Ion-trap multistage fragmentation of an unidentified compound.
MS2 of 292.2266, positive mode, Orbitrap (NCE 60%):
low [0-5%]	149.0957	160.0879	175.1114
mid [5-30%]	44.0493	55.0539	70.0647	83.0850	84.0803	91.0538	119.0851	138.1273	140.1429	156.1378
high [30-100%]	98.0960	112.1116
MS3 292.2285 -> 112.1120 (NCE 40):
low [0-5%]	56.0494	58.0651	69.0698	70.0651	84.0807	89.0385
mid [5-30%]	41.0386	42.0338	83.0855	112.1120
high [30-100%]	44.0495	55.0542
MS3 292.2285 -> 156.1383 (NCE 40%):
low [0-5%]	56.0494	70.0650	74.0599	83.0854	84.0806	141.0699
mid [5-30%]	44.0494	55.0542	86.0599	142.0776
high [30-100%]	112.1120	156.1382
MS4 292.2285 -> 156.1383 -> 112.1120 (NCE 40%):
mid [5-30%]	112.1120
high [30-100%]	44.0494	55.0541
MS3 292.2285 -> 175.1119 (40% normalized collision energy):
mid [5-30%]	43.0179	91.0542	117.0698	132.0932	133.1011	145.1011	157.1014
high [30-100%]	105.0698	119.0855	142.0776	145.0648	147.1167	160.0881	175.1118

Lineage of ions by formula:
C18H30NO2+ -(C11H16O2)-> C7H14N+
C18H30NO2+ -(C9H12O)-> C9H18NO+ -(C2H4O)-> C7H14N+
C18H30NO2+ -(C6H15NO)-> C12H15O+
1. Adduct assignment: [M+H]+
2. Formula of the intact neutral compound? C18H29NO2
3. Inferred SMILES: Cc1cc(C)c(C)c(OCC(O)CN2CCCCC2C)c1
